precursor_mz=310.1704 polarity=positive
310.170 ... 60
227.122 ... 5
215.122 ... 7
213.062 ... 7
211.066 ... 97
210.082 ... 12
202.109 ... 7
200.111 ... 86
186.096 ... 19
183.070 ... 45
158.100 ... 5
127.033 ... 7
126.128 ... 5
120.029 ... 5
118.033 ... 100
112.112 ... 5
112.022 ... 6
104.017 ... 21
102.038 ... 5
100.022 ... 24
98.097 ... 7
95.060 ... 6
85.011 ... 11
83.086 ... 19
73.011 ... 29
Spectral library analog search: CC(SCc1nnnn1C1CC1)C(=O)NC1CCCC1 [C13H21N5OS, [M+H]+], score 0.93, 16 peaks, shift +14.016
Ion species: [M+H]+
Which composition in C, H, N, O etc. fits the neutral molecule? C14H23N5OS
Top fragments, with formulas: 211.066 C8H11N4OS+, 200.111 C10H18NOS+, 183.070 C7H11N4S+, 118.033 C4H8NOS+, 73.011 C3H5S+
Structure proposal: CC(SCc1nnnn1C1CC1)C(=O)NC1CCCCC1
Instrument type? Bruker timsTOF Pro 2
Which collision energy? 20/40/60 eV combined
Collision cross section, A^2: 177.8
